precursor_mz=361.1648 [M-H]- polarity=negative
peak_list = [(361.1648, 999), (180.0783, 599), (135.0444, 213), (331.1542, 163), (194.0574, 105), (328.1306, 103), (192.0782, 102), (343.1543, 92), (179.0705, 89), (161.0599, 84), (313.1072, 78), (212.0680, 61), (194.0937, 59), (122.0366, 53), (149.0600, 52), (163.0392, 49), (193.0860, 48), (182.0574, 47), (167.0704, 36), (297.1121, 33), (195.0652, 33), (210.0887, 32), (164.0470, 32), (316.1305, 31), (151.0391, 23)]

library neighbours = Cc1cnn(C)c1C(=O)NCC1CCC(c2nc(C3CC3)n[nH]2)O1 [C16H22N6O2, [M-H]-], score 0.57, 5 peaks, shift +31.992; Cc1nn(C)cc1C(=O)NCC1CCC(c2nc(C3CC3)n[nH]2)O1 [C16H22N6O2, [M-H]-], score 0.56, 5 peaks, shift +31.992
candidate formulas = C19H21F3N4 (+0.7 ppm), C16H30F4S2 (-1.2 ppm), C10H28Cl2N8O2 (+2.3 ppm), C20H26O6 (-2.4 ppm); 34 CHNOPSFCl formulas within 5 ppm
formula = C20H26O6
fragments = 331.1542 C19H23O5-, 180.0783 C10H12O3-, 135.0444 C8H7O2-
rdbe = 8
smiles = O(C)c1cc(CCCO)cc(C(CO)Cc2ccc(O)c(OC)c2)c1O
name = Tetrahydrodehydrodiconiferyl alcohol
instrument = Orbitrap ID-X
collision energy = NCE 20/45/60 merged
